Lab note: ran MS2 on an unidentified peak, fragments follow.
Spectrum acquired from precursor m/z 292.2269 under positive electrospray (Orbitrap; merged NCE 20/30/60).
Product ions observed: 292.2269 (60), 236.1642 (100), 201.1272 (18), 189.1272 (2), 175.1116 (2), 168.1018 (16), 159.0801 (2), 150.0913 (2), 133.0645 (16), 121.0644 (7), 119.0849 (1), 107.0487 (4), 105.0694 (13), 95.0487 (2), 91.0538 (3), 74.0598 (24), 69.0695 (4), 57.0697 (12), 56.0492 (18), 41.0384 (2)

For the [M+H]+ case the neutral comes to 292.2269 - 1.0073 = 291.2196 Da.
Q: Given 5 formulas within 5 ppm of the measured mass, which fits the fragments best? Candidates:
C18H29NO2 -0.7 ppm, 91%
C13H30ClN5 +2.2 ppm, 24%
C11H26FN7O +4.6 ppm, 34%
C15H30FNO3 -4.6 ppm, 24%
In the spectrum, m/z 168.1018 is attributed to C9H14NO2+ from C18H29NO2, which C11H26FN7O cannot reproduce.
Best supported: C18H29NO2, mass error -0.7 ppm, RDBE 5.
Breaking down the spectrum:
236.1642 C14H22NO2+, loss of butene (C4H8)
201.1272 C14H17O+, loss of C4H13NO
133.0645 C9H9O+, loss of C9H21NO
74.0598 C3H8NO+, loss of C15H22O
56.0492 C3H6N+, loss of C15H24O2
The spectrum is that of penbutolol, C18H29NO2, SMILES CC(C)(C)NCC(O)COc1ccccc1C1CCCC1.
